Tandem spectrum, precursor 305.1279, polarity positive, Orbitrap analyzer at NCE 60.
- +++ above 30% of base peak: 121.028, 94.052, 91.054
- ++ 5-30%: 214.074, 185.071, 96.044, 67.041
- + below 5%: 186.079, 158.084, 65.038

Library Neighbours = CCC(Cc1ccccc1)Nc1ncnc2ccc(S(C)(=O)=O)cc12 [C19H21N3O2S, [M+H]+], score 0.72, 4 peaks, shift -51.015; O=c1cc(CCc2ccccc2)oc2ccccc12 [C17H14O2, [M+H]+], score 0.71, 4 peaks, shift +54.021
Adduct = [M+H]+
Neutral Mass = 304.1212
Formula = C19H16N2O2
Fragments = 121.028 C7H5O2+, 94.052 C5H6N2+, 91.054 C7H7+
Smiles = O=C(Nc1cccnc1)c1ccc(OCc2ccccc2)cc1
